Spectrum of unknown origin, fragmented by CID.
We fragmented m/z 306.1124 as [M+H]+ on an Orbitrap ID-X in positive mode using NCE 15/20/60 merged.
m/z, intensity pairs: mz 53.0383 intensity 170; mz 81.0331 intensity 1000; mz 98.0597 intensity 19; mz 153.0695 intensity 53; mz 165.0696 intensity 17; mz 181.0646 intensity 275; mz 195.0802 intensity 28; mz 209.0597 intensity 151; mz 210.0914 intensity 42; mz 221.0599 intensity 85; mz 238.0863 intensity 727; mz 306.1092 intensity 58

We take [M+H]+, so the intact neutral weighs 306.1124 - 1.0073 = 305.1051 Da.
25 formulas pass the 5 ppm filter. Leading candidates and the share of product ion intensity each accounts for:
C19H15NO3 -0.2 ppm, 100%
C9H13F2N7O3 +1.1 ppm, 100%
C11H19N3O5S +1.9 ppm, 100%
Parsimony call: C19H15NO3 (-0.2 ppm, RDBE 13) beats C9H13F2N7O3, which covers the fragments equally but needs more heteroatom kinds.
Peak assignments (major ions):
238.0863 C15H12NO2+, loss of C4H4O
221.0599 C15H9O2+, loss of C4H7NO
210.0914 C14H12NO+, loss of C5H4O2
209.0597 C14H9O2+, loss of C5H7NO
181.0646 C13H9O+, loss of C6H7NO2
153.0695 C12H9+, loss of C7H7NO3
81.0331 C5H5O+, loss of C14H11NO2
53.0383 C4H5+, loss of C15H11NO3
Observed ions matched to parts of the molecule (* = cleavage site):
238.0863 *CNC(=O)Cc1coc2ccc3ccccc3c12
209.0597 *C(=O)Cc1coc2ccc3ccccc3c12
181.0646 *Cc1coc2ccc3ccccc3c12
81.0331 *Cc1ccco1
It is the C19H15NO3 compound drawn as O=C(Cc1coc2ccc3ccccc3c12)NCc1ccco1.
